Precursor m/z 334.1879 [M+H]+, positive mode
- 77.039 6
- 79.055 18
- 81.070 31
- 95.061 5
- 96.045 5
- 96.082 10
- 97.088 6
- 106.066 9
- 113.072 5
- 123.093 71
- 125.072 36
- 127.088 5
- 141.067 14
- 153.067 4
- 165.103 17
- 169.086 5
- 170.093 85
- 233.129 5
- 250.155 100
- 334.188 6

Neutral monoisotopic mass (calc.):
333.1801
Possible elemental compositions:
C16H23N5O3 (+1.6 ppm), C14H28N3O4P (-3.4 ppm), C12H27F3N3O2P (+4.0 ppm), C11H24ClN9O (+4.2 ppm); 23 CHNOPSFCl formulas within 10 ppm
Composition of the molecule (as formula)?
C16H23N5O3
Assign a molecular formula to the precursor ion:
C16H24N5O3+
Which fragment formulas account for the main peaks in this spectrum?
250.155 C13H20N3O2+; 170.093 C7H12N3O2+; 165.103 C9H13N2O+; 141.067 C6H9N2O2+; 125.072 C6H9N2O+; 123.093 C7H11N2+; 81.070 C6H9+; 79.055 C6H7+
Precursor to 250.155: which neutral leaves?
C3H4N2O
IHD?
8
Substructures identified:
secondary amine; pyrimidine
What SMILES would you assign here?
Cn1c(=O)cc(CNC2(c3noc(C)n3)CCCCC2)n(C)c1=O
Instrument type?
Bruker timsTOF Pro 2
CE:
stepped 20/40/60 eV
CCS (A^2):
180.8
